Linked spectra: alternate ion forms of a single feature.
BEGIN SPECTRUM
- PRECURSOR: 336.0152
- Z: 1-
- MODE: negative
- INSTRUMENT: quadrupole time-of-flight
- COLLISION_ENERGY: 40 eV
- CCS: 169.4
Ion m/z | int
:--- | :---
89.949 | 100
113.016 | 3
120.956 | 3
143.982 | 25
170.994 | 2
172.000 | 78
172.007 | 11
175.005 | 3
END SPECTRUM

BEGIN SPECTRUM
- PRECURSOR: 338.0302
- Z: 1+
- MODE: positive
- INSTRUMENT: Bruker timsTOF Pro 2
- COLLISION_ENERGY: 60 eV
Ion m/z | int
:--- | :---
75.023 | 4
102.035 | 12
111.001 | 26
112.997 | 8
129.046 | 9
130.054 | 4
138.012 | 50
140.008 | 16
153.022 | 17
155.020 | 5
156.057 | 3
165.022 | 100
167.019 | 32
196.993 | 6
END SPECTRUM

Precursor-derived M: 337.0225 from 336.0152 as [M-H]-; 337.0229 from 338.0302 as [M+H]+.
Formula	C13H12ClN5S2
Fragments	from the [M+H]+ precursor, 165.022 C8H6ClN2+; 153.022 C7H6ClN2+; 138.012 C5H4N3S+; 111.001 C4H3N2S+; 102.035 C7H4N+
Smiles	Clc1ccc2[nH]c(CSc3nnc(NC4CC4)s3)nc2c1
Name	5-{[(5-chloro-1H-1,3-benzodiazol-2-yl)methyl]sulfanyl}-N-cyclopropyl-1,3,4-thiadiazol-2-amine
